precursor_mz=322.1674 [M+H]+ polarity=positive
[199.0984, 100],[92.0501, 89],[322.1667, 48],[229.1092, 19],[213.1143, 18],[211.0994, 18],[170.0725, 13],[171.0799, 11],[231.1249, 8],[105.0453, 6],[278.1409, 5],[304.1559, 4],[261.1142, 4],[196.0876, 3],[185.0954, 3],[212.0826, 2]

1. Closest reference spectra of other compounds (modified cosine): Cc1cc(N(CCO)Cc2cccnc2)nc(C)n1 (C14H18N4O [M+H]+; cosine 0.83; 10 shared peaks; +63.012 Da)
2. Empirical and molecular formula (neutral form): C18H19N5O
3. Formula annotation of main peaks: 229.1092 C12H13N4O+; 199.0984 C11H11N4+; 92.0501 C6H6N+
4. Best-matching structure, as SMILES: Cc1cc(N(CCO)Cc2cccnc2)nc(-c2ccccn2)n1
5. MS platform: Bruker timsTOF Pro 2
6. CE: 40 eV
